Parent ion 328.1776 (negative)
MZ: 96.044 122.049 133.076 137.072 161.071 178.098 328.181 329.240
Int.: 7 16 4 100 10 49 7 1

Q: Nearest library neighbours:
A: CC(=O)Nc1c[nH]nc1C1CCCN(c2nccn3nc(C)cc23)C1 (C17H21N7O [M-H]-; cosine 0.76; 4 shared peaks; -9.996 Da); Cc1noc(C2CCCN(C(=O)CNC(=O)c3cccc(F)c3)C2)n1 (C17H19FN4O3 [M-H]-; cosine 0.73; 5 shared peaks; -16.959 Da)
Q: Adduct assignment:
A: [M-H]-
Q: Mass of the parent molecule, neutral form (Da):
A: 329.1852
Q: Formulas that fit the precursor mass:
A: C17H23N5O2 (-0.9 ppm), C14H27ClF3N3 (+1.0 ppm), C13H29ClFN3O3 (-9.9 ppm); 26 CHNOPSFCl formulas within 10 ppm
Q: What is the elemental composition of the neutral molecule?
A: C17H23N5O2
Q: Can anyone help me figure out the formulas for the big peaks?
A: 178.098 C9H12N3O-, 161.071 C9H9N2O-, 137.072 C7H9N2O-
Q: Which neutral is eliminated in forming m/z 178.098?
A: C8H10N2O
Q: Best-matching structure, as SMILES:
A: c1(C(CC)NC(=O)N2CCCC(c3nc(C)no3)C2)ccncc1
Q: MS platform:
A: Bruker timsTOF Pro 2
Q: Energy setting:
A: 20 eV
Q: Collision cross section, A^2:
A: 185.1
